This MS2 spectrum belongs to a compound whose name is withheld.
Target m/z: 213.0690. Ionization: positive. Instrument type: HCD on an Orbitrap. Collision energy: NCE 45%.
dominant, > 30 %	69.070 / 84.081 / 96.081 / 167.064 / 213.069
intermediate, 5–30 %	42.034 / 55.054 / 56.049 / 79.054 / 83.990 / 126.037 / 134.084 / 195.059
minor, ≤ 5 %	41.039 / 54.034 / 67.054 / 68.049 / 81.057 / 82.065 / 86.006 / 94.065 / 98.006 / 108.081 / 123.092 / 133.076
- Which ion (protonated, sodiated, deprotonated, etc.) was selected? [M+H]+
- Diagnostic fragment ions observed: 84.081 = tetrahydropyridinium (piperidine type)
- From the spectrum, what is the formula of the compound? C9H12N2O2S
- Rings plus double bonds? 5
- Proposed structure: O=C(O)c1csc(N2CCCCC2)n1
